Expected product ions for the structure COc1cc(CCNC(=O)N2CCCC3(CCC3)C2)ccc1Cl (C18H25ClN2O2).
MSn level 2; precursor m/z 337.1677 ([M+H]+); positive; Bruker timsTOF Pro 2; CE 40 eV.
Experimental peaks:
65.0396(6), 67.0553(63), 77.0400(5), 79.0552(24), 81.0710(42), 86.0609(17), 91.0549(6), 95.0862(9), 96.0815(17), 106.0664(6), 107.0860(21), 109.1019(100), 124.1128(48), 126.1286(29), 134.0732(11), 134.0971(33), 152.1077(57), 154.0189(11), 169.0424(36)
Ion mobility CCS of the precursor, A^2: 178.1
